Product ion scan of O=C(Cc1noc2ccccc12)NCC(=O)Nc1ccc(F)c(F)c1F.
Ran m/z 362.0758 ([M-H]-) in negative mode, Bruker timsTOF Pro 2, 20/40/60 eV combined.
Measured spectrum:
362.0754 [237] C17H11F3N3O3-
215.0458 [42] C11H7N2O3-
203.0444 [999] C8H6F3N2O-
189.0670 [231] C10H9N2O2-
183.0377 [399] C8H5F2N2O-
156.0271 [400] C7H4F2NO-
154.0115 [195] C7H2F2NO-
146.0220 [196] C6H3F3N-
136.0410 [91]
119.0495 [31]
118.0326 [108]
